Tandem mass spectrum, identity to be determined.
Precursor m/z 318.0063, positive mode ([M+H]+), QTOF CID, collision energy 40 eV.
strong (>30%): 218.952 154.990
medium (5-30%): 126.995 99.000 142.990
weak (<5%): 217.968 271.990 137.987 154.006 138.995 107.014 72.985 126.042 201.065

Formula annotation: C9H8ClN5O4S. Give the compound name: 2-chloro-4-[(2-methyl-2H-1,2,3,4-tetrazol-5-yl)sulfamoyl]benzoic acid. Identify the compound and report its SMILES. Cn1nnc(NS(=O)(=O)c2ccc(C(=O)O)c(Cl)c2)n1.
